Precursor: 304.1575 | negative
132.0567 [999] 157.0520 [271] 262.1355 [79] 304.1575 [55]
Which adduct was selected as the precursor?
[M-H]-
Molecular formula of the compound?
C18H19N5
Annotated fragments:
262.1355 C17H16N3-; 157.0520 C8H5N4-; 132.0567 C7H6N3-
Structure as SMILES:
CC(C)c1ccc(C2N=C(N)Nc3nc4ccccc4n32)cc1
Instrument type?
Orbitrap ID-X
Which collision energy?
NCE 30%
